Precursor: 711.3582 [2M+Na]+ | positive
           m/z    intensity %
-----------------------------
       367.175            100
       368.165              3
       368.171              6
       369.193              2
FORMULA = C18H24N4O3
INSTRUMENT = Bruker timsTOF Pro 2
COLLISION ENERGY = 20/40/60 eV combined
CCS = 247.7
